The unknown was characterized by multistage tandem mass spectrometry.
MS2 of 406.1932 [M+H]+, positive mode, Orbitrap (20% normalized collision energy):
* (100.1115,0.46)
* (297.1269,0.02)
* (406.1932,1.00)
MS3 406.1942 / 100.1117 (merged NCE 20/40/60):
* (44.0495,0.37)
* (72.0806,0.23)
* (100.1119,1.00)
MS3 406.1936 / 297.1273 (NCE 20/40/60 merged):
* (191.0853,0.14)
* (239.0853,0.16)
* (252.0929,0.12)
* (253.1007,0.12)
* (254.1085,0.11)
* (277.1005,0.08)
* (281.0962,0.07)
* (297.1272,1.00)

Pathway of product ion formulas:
C26H29ClNO+, minus C20H15ClO gives C6H14N+
C26H29ClNO+, minus C4H12ClN gives C22H17O+
- Provide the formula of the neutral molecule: C26H28ClNO
- Predicted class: Phenylpropanoids and polyketides > Stilbenes
- Name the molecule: Enclomiphene
- What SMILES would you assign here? CCN(CC)CCOc1ccc(C(=C(Cl)c2ccccc2)c2ccccc2)cc1
